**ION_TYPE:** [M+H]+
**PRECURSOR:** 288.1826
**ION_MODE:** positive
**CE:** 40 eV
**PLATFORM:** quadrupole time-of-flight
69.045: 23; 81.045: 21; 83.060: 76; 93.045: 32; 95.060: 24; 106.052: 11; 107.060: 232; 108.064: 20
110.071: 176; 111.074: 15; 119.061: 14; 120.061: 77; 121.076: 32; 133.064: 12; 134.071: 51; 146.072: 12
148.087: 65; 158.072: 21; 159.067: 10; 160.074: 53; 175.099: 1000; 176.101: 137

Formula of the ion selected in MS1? C15H22N5O+
m/z 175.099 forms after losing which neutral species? C6H11NO
Proposed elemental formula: C15H21N5O
Sum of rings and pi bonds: 8
Which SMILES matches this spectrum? Cn1ccnc1C(NC(=O)CC1CCC1)c1nccn1C
